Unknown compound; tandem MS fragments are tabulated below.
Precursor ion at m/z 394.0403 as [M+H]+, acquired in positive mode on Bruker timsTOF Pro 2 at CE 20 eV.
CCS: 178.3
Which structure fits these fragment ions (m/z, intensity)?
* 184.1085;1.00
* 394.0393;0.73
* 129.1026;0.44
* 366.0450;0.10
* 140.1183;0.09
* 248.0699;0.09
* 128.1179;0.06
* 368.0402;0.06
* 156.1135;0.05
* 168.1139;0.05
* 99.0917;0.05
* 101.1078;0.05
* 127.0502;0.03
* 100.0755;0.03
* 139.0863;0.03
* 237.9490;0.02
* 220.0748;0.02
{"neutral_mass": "393.0317", "fragments": "366.0450 C13H18Cl2N3O3S+, 248.0699 C8H14N3O4S+, 184.1085 C8H14N3O2+, 168.1139 C8H14N3O+, 156.1135 C7H14N3O+, 140.1183 C7H14N3+, 129.1026 C6H13N2O+, 128.1179 C6H14N3+", "formula": "C14H17Cl2N3O4S", "rdbe": "7", "smiles": "CN1CCCN(C(=O)CNS(=O)(=O)c2c(Cl)cccc2Cl)CC1=O"}
